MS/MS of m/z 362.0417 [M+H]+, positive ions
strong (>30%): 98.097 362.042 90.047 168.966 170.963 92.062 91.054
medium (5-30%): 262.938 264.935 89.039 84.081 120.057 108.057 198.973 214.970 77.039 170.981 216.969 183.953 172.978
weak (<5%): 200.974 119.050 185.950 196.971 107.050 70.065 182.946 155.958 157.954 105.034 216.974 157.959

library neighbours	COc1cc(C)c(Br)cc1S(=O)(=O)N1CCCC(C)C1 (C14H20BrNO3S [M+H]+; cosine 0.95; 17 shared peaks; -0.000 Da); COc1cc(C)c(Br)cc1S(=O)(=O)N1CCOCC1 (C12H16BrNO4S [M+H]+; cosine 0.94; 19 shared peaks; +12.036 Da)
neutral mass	361.0347
formula	C14H20BrNO3S
fragments	262.938 C8H8BrO3S+, 168.966 C7H6Br+, 98.097 C6H12N+, 92.062 C7H8+, 91.054 C7H7+, 90.047 C7H6+, 89.039 C7H5+, 84.081 C5H10N+
smiles	COc1cc(C)c(Br)cc1S(=O)(=O)N1CCC(C)CC1
instrument	Bruker timsTOF Pro 2
collision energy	stepped 20/40/60 eV
ccs	170.3
